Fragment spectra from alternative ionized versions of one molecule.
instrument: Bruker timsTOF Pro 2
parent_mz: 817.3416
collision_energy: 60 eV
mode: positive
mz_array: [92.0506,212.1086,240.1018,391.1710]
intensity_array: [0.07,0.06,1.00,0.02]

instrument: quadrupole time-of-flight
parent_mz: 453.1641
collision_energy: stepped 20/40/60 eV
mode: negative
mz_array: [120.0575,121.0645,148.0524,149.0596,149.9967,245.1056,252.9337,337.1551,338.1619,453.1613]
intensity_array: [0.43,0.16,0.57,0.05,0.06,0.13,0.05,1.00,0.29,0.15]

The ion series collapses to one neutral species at 408.1672 from 817.3416 as [2M+H]+; 408.1659 from 453.1641 as [M+HCOO]-.
{"formula": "C21H23F3N2O3", "fragments": "from the [M+HCOO]- precursor, 337.1551 C20H21N2O3-, 148.0524 C9H8O2-, 120.0575 C8H8O-", "smiles": "Cc1cc(C(=O)N2CCCC2C(O)C(F)(F)F)cc(C)c1OCc1cccnc1"}
